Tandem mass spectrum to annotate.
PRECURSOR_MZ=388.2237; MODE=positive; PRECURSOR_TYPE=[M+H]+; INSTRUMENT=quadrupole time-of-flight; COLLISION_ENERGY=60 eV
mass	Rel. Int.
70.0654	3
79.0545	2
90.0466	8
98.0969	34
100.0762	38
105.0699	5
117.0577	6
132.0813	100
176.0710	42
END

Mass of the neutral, [M+H]+ basis: 388.2237 - 1.0073 = 387.2164 Da
Even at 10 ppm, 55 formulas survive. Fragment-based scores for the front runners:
C14H29N9O2S -0.2 ppm, 100%
C21H29N3O4 +1.6 ppm, 100%
C15H30N7O3P +4.3 ppm, 100%
Result: C21H29N3O4 (+1.6 ppm, RDBE 9). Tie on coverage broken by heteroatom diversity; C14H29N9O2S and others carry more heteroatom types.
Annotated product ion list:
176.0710 C10H10NO2+, loss of C11H20N2O2
132.0813 C9H10N+, loss of C12H20N2O4
100.0762 C5H10NO+, loss of C16H20N2O3; methylene-morpholinium
98.0969 C6H12N+, loss of C15H18N2O4
90.0466 C7H6+, loss of C14H24N3O4
Confirmed: O=C(Cc1ccc(N2CCOC2=O)cc1)N1CCCC(CN2CCOCC2)C1 (C21H29N3O4).
The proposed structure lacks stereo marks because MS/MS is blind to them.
